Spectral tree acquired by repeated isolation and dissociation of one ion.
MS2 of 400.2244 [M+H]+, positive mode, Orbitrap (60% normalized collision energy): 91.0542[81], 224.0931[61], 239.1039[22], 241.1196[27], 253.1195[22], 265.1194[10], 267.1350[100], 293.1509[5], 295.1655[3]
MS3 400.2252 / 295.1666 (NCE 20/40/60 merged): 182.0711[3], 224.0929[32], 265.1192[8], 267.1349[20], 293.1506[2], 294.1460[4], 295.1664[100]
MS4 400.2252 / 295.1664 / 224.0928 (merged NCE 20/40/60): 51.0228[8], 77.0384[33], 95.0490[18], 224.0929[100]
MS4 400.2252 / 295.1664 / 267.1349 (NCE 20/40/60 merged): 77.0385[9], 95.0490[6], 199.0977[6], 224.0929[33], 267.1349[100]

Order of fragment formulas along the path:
C23H26N7+, minus C7H7N gives C16H19N6+, minus C4H9N gives C12H10N5+
C23H26N7+, minus C7H7N gives C16H19N6+, minus C2H4 gives C14H15N6+
{"formula": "C23H25N7", "smiles": "Cn1ncc2c(Nc3ccccc3)nc(N3CCN(Cc4ccccc4)CC3)nc21"}
